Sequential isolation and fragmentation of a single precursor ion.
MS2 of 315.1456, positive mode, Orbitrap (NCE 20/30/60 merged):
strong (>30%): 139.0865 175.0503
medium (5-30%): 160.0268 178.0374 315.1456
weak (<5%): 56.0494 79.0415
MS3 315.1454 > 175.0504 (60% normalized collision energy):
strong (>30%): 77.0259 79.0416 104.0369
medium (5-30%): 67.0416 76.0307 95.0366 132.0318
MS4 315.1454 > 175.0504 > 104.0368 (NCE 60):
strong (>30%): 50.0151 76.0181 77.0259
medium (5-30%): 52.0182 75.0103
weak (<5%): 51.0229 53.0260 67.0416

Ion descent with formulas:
C16H19N4O3+ -(C7H12N2O)-> C9H7N2O2+ -(C3H3O2)-> C6H4N2+
adduct	[M+H]+
formula	C16H18N4O3
smiles	COc1cccn2ncc(C(=O)N3CCN(C4CC4)C(=O)C3)c12
